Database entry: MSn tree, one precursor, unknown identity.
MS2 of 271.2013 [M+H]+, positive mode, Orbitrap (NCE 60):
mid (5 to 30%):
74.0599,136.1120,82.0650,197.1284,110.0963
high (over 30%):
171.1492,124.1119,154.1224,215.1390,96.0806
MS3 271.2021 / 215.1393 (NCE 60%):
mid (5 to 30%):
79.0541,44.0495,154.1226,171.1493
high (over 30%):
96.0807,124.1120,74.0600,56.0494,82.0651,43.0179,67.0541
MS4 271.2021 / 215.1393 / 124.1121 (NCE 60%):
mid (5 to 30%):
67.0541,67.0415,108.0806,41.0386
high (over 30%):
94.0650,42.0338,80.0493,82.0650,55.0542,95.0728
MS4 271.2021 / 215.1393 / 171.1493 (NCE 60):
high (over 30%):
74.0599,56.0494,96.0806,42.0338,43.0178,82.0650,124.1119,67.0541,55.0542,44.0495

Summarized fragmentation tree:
C14H27N2O3+, minus C4H8 gives C10H19N2O3+, minus C2H5NO3 gives C8H14N+
C14H27N2O3+, minus C4H8 gives C10H19N2O3+, minus CO2 gives C9H19N2O+
Chemical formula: C14H26N2O3. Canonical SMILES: CC1OCC2(CCNCC2)C1NC(=O)OC(C)(C)C.
